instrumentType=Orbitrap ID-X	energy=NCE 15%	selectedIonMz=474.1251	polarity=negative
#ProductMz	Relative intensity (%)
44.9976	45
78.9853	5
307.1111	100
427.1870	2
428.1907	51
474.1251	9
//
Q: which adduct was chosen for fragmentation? [M-H]-. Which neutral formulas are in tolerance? C23H26ClN3O4S (-1.8 ppm), C23H29Cl2F2NOS (+1.9 ppm), C17H31Cl2F4NO3S (-3.0 ppm), C17H30FNO9S2 (-4.7 ppm); 165 CHNOPSFCl formulas within 5 ppm. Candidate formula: C23H26ClN3O4S. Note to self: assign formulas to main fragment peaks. 78.9853 CH3O2S-.
